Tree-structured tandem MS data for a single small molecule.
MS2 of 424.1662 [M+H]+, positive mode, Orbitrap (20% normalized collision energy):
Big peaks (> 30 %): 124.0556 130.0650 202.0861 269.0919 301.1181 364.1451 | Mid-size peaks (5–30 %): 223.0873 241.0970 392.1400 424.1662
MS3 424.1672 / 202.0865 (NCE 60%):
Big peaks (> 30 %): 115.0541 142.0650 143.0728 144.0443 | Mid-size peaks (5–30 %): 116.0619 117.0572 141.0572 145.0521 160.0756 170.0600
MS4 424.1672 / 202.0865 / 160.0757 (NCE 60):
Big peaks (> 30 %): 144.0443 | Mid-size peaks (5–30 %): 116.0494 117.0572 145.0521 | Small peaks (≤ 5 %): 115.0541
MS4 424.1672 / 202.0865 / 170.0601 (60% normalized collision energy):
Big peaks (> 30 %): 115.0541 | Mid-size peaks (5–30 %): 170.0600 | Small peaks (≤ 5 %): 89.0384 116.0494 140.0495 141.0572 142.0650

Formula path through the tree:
C23H23FN3O4+, minus C11H11FN2O2 gives C12H12NO2+, minus C2H2O gives C10H10NO+
C23H23FN3O4+, minus C11H11FN2O2 gives C12H12NO2+, minus CH4O gives C11H8NO+
{"formula": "C23H22FN3O4", "class": "Organic acids and derivatives > Peptidomimetics > Hybrid peptides", "name": "EiM08-09419", "smiles": "COC(=O)C(Cc1c[nH]c2ccccc12)NC(=O)C1CC(=O)N(c2ccccc2F)C1"}
